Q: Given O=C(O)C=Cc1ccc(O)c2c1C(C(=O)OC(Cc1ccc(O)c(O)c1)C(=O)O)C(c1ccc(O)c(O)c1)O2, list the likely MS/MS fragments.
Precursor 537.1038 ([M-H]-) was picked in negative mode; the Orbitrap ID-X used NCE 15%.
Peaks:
tall (30-100%):
295.060 [C17H11O5-]
medium (5-30%):
185.024 [C11H5O3-]; 313.071 [C17H13O6-]; 493.112 [C26H21O10-]
short (0-5%):
179.035 [C9H7O4-]; 197.045 [C9H9O5-]
